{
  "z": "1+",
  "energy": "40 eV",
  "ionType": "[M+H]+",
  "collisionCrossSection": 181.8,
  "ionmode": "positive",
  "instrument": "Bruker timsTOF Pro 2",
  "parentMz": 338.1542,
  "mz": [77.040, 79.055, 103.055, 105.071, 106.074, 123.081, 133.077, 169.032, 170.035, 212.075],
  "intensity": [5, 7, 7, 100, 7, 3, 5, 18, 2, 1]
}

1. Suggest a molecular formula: C16H23N3O3S
2. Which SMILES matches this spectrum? Cc1ccc(S(=O)(=O)NC(C)c2nc(C(C)(C)C)no2)cc1C
